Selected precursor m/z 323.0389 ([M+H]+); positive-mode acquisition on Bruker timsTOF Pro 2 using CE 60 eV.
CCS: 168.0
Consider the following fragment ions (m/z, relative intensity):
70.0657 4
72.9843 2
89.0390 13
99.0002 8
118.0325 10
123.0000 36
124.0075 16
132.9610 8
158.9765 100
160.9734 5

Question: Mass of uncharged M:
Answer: 322.0310
Question: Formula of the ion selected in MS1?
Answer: C12H17Cl2N2O2S+
Question: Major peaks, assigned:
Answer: 158.9765 C7H5Cl2+, 124.0075 C7H5Cl+, 123.0000 C7H4Cl+
Question: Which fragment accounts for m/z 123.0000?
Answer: C7H4Cl+
Question: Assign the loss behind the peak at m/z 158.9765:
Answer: C5H12N2O2S
Question: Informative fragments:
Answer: 70.0657 = pyrrolinium (proline/pyrrolidine immonium)
Question: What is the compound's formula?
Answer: C12H16Cl2N2O2S
Question: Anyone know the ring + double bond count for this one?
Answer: 5
Question: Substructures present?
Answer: primary amine, sulfonamide, benzene ring, pyrrolidine, aryl chloride
Question: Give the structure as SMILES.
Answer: NCC1CCCN1S(=O)(=O)Cc1cc(Cl)cc(Cl)c1
